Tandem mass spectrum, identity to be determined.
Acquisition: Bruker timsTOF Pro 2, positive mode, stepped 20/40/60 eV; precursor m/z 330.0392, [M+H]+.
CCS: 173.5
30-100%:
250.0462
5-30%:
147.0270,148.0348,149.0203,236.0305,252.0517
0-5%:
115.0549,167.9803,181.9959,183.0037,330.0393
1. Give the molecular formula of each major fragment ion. 252.0517 C12H14NOS2+, 250.0462 C13H13ClNS+, 236.0305 C12H11ClNS+
2. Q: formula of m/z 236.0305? C12H11ClNS+
3. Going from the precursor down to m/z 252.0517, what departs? C2H3ClO
4. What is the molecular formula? C14H16ClNO2S2
5. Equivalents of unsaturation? 7
6. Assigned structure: Cc1sc(C(C)(C)S(C)(=O)=O)nc1-c1ccc(Cl)cc1
